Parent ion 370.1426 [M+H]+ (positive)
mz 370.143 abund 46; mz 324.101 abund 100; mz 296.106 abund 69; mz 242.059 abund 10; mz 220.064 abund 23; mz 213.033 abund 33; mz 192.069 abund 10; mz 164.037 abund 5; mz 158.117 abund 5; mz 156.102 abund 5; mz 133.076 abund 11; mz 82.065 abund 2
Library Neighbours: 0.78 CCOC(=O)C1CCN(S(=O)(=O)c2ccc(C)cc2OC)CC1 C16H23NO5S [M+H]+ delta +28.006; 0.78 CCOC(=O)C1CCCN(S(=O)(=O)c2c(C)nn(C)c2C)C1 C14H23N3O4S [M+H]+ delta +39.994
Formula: C16H23N3O5S
Fragments: 324.101 C14H18N3O4S+; 296.106 C13H18N3O3S+; 242.059 C9H12N3O3S+; 220.064 C8H14NO4S+; 213.033 C8H9N2O3S+; 192.069 C7H14NO3S+; 156.102 C8H14NO2+; 133.076 C8H9N2+
Neutral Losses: C2H6O (ethanol) to 324.101
Smiles: CCOC(=O)C1CCN(S(=O)(=O)c2cc3n(c2)CCCNC3=O)CC1
Name: ETHYL 1-({1-OXO-1H,2H,3H,4H,5H-PYRROLO[1,2-A][1,4]DIAZEPIN-8-YL}SULFONYL)PIPERIDINE-4-CARBOXYLATE
Instrument: Orbitrap ID-X
Collision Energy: NCE 20
